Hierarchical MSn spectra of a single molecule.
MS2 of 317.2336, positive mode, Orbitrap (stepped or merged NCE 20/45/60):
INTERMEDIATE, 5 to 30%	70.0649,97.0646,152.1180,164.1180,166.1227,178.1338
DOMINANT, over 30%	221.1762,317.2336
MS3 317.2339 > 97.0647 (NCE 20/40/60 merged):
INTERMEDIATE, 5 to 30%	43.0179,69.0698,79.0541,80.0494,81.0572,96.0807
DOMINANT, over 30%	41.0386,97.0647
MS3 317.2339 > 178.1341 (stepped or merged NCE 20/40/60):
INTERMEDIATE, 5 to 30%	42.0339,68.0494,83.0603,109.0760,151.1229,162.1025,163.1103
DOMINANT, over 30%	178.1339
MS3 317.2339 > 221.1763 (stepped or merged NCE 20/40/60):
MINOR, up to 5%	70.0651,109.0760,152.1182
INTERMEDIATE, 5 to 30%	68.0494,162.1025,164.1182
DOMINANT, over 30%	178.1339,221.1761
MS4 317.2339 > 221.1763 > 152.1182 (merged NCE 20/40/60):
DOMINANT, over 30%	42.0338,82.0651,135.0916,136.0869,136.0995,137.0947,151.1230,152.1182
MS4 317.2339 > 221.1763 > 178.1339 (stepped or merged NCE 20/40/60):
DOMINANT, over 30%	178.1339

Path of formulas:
C18H29N4O+ -(C12H20N4)-> C6H9O+
C18H29N4O+ -(C8H13NO)-> C10H16N3+
C18H29N4O+ -(C6H8O)-> C12H21N4+ -(C4H7N)-> C8H14N3+
C18H29N4O+ -(C6H8O)-> C12H21N4+ -(C2H5N)-> C10H16N3+
1. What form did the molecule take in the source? [M+H]+
2. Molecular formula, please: C18H28N4O
3. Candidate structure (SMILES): Cc1cc(N2CCN(C(=O)C3CC3(C)C)CC2)nc(C(C)C)n1
